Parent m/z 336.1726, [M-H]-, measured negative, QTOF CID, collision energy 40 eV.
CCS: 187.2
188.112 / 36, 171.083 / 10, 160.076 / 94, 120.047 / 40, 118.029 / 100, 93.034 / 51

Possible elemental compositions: C12H25ClFN7O (+1.7 ppm), C20H23N3O2 (+2.5 ppm), C17H27N3O2S (-7.5 ppm), C25H23N (-9.4 ppm); 30 CHNOPSFCl formulas within 10 ppm. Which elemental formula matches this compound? C20H23N3O2. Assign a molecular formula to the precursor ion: C20H22N3O2-. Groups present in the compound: urea; benzene ring; pyridine. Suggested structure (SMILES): CC(NC(=O)NC1CC2(CCC2)Oc2ccccc21)c1cccnc1.
